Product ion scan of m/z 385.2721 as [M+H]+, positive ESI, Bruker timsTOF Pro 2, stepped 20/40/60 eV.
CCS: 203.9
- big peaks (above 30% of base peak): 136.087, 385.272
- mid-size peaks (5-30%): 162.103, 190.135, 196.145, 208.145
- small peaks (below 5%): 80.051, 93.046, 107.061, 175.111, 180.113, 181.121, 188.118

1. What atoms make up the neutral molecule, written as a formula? C21H32N6O
2. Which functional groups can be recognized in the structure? methoxy, aniline nitrogen, piperidine, pyrimidine
3. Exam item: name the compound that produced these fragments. 2-tert-butyl-N-[1-(6-ethylpyrimidin-4-yl)piperidin-4-yl]-6-(methoxymethyl)pyrimidin-4-amine
4. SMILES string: CCc1cc(N2CCC(Nc3cc(COC)nc(C(C)(C)C)n3)CC2)ncn1
